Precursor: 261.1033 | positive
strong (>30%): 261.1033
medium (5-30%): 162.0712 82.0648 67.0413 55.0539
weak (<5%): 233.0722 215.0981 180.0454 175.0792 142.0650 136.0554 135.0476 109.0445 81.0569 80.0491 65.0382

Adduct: [M+H]+
Neutral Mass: 260.0961
Formula: C14H13FN2O2
Rdbe: 9
Smiles: n1cn(-c2cc(C(=O)O)c(F)cc2C)cc1C1CC1
Instrument: Orbitrap ID-X
Collision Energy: merged NCE 20/60
